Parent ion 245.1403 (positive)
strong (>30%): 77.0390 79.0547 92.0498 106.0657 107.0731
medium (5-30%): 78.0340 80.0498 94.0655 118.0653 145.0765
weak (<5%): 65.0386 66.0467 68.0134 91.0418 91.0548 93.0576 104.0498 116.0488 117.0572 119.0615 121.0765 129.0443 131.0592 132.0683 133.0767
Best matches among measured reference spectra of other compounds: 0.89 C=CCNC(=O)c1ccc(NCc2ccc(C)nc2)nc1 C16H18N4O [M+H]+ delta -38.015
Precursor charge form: [M+H]+
From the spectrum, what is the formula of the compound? C13H16N4O
Q: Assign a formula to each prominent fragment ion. 121.0765 C7H9N2+, 107.0731 C7H9N+, 106.0657 C7H8N+, 94.0655 C6H8N+, 92.0498 C6H6N+, 80.0498 C5H6N+, 78.0340 C5H4N+, 77.0390 C6H5+
What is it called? 6-ethoxy-N-[(5-methylpyridin-3-yl)methyl]pyrimidin-4-amine
Can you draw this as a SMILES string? CCOc1cc(NCc2cncc(C)c2)ncn1
Instrument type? Bruker timsTOF Pro 2
CE: 60 eV
CCS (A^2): 162.9
